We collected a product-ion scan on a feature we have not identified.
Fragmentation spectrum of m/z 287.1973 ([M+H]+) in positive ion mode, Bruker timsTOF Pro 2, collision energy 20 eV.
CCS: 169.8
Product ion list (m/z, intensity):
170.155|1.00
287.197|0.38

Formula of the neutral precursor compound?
C14H26N2O4
Inferred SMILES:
CC(C)C(C(=O)NCCC(=O)O)N1CC(C)OC(C)C1
